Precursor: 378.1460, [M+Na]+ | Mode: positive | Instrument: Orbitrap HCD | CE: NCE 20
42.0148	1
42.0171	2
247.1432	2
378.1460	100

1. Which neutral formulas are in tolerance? C16H25N3O4S (+0.6 ppm), C16H31ClFNS2 (-0.8 ppm), C13H26FN3O5S (-2.6 ppm), C12H24F2N5O3P (-4.8 ppm); 31 CHNOPSFCl formulas within 5 ppm
2. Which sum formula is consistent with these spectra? C16H25N3O4S
3. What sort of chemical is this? Organoheterocyclic compounds > Pyridines and derivatives > Pyridinecarboxylic acids and derivatives
4. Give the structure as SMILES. Cc1cc(C)n(CC2CC2)c(=O)c1C(=O)NCCS(=O)(=O)N(C)C
